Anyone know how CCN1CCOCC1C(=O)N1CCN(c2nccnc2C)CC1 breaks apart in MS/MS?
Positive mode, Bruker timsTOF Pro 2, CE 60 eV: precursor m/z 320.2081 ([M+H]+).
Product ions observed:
mz,intensity
114.0916,100
84.0812,58
86.0969,18
86.0602,3
85.0526,3
Ion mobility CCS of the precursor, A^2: 179.6
